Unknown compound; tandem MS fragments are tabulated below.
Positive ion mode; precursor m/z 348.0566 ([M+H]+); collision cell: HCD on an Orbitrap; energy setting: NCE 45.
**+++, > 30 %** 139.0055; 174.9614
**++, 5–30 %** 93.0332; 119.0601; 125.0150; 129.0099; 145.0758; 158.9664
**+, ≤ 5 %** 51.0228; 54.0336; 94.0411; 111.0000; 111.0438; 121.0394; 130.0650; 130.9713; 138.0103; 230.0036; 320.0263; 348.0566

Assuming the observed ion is [M+H]+, M is 348.0566 - 1.0073 = 347.0493 Da.
5 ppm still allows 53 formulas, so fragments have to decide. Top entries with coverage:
C15H14N3O3PS -0.1 ppm, 98%
C16H14ClN3O2S -0.6 ppm, 98%
C11H11F2N5O4S -1.9 ppm, 93%
C12H15FN3O4PS -3.4 ppm, 98%
Coverage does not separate C16H14ClN3O2S from C15H14N3O3PS; the formula is C16H14ClN3O2S (-0.6 ppm, RDBE 11).
Assigned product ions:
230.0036 C9H9ClNO2S+, loss of C7H6N2
174.9614 C6H4ClO2S+, loss of C10H11N3
158.9664 C6H4ClOS+, loss of C10H11N3O
145.0758 C9H9N2+, loss of C7H6ClNO2S
125.0150 C7H6Cl+, loss of C9H9N3O2S; chlorobenzyl
119.0601 C7H7N2+, loss of C9H8ClNO2S
Explained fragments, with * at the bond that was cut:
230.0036 *C1CN(S(=O)(=O)c2ccccc2Cl)C1
174.9614 *S(=O)(=O)c1ccccc1Cl
119.0601 *n1cnc2ccccc21
These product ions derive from O=S(=O)(c1ccccc1Cl)N1CC(n2cnc3ccccc32)C1, molecular formula C16H14ClN3O2S.
